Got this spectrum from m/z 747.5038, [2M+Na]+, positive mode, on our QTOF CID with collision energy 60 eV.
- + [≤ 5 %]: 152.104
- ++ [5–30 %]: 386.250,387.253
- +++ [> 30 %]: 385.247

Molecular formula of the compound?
C21H34N2O3
Which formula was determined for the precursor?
C42H68N4NaO6+
Identify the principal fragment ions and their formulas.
385.247 C21H34N2NaO3+
functional_groups:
alcohol; urea; benzene ring; pyrrolidine
Proposed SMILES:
CC(COc1ccc(C(C)(C)C)cc1)NC(=O)N1CC(C)C(C)(CO)C1
What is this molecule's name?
N-[1-(4-tert-butylphenoxy)propan-2-yl]-3-(hydroxymethyl)-3,4-dimethylpyrrolidine-1-carboxamide
